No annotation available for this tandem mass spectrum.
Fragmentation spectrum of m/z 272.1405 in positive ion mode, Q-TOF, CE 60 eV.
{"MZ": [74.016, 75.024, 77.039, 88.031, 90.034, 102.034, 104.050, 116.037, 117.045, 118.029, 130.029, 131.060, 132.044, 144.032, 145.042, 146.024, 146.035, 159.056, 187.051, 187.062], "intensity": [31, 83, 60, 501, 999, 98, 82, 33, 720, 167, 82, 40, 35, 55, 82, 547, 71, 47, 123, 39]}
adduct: [M+H]+
formula: C15H17N3O2
smiles: Cc1nc(-c2ccc(C(=O)N3CCCCC3)cc2)no1
